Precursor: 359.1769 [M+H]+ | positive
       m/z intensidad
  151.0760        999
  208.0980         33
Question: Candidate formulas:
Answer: C20H23FN2O3 (+1.0 ppm), C15H24ClFN6O (+3.4 ppm), C20H23F5 (-6.6 ppm), C10H27ClN8O2S (+8.4 ppm), C17H33Cl2FS (+9.0 ppm); 66 CHNOPSFCl formulas within 10 ppm
Question: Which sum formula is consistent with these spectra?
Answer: C20H23FN2O3
Question: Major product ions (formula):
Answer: 208.0980 C11H14NO3+
Question: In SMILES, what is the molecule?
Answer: COc1ccc(CN(C)C(=O)NC2CC2c2ccc(F)cc2)cc1OC
Question: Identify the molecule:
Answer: 1-[(3,4-dimethoxyphenyl)methyl]-3-[(1R,2S)-2-(4-fluorophenyl)cyclopropyl]-1-methylurea
Question: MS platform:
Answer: Bruker timsTOF Pro 2
Question: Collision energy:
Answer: 20 eV
Question: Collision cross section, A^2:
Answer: 188.7
